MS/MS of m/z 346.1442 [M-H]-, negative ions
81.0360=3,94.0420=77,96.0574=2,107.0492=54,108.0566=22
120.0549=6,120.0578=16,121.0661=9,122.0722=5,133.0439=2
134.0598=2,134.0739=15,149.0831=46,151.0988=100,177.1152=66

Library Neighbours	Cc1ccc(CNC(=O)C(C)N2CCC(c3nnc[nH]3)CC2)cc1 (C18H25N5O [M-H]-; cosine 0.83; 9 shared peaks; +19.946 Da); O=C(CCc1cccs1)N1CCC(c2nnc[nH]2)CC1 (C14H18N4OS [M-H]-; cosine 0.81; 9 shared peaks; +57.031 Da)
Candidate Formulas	C17H22ClN5O (+0.5 ppm), C14H22F5NO3 (-1.5 ppm), C13H23FN5O3P (-2.2 ppm), C14H25F4NO2S (-7.9 ppm); 60 CHNOPSFCl formulas within 10 ppm
Formula	C17H22ClN5O
Fragments	177.1152 C9H13N4-, 151.0988 C7H11N4-, 107.0492 C7H7O-
Rdbe	9
Smiles	C1CN(C(C)C(=O)NCc2ccccc2Cl)CCC1c1nnc[nH]1
Name	N-[(2-chlorophenyl)methyl]-2-[4-(4H-1,2,4-triazol-3-yl)piperidin-1-yl]propanamide
Instrument	Bruker timsTOF Pro 2
Collision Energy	60 eV
Ccs	181.8
